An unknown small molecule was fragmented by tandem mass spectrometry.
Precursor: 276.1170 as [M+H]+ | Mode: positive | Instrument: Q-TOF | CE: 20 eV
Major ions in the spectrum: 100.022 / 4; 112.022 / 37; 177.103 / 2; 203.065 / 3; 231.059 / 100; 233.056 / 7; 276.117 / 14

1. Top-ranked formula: C14H17N3OS
2. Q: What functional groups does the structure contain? amide; aniline nitrogen; benzene ring; thiazole
3. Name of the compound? N-ethyl-3-{[(4-methyl-1,3-thiazol-2-yl)methyl]amino}benzamide
4. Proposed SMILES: CCNC(=O)c1cccc(NCc2nc(C)cs2)c1
